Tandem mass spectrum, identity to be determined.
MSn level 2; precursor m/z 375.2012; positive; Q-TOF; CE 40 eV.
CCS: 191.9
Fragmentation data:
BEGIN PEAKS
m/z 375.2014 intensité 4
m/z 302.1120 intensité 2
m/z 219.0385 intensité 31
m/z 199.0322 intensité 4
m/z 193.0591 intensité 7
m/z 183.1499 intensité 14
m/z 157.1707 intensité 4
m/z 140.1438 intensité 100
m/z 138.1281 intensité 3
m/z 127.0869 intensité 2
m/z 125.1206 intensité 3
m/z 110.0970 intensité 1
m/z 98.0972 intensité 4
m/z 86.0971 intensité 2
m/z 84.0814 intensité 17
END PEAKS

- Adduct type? [M+H]+
- Formula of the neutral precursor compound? C17H25F3N4O2
- What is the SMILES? c1(C(F)(F)F)cc(OC)c(NC(=O)NC2CCN(CC(C)C)CC2)cn1
- What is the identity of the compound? 3-[4-methoxy-6-(trifluoromethyl)pyridin-3-yl]-1-[1-(2-methylpropyl)piperidin-4-yl]urea
